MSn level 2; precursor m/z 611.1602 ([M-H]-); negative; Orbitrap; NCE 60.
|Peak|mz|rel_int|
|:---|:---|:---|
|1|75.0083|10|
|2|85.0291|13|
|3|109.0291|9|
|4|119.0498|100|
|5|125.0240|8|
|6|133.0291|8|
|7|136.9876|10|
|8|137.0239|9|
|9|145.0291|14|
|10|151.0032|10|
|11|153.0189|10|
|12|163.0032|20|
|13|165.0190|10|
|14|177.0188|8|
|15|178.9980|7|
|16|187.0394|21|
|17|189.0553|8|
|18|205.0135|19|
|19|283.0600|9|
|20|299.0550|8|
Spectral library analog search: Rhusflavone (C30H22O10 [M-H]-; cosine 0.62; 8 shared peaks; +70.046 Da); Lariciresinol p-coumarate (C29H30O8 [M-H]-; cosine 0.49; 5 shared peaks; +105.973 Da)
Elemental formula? C27H32O16
Calc. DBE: 12
Identify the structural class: Organooxygen compounds / Carbohydrates and carbohydrate conjugates
Candidate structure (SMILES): O=C1C(=C(O)C=Cc2ccc(O)cc2)C(O)=C(C2OC(CO)C(O)C(O)C2O)C(=O)C1(O)C1OC(CO)C(O)C(O)C1O
What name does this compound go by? Hydroxysafflor Yellow A
In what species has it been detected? Carthamus tinctorius
